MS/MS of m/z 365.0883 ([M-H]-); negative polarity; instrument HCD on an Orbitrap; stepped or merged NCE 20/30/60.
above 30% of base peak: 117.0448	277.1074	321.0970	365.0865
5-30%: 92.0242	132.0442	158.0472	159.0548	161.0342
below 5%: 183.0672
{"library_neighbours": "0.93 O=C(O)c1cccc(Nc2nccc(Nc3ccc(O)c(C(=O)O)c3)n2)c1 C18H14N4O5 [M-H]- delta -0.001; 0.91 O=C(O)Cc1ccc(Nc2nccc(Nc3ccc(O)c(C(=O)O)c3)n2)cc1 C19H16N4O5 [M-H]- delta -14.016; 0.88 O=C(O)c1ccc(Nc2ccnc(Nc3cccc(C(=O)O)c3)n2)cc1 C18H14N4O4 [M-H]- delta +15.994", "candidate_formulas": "C19H21ClFO2P (+1.1 ppm), C18H14N4O5 (-2.3 ppm), C17H20FN2O2PS (-3.1 ppm), C14H15F5N4S (+5.0 ppm); 71 CHNOPSFCl formulas within 5 ppm", "formula": "C18H14N4O5", "smiles": "O=C(O)c1ccc(Nc2nccc(Nc3ccc(O)c(C(=O)O)c3)n2)cc1", "name": "5-))2-(4-Carboxyanilino)pyrimidin-4-yl(amino(-2-hydroxybenzoic acid"}
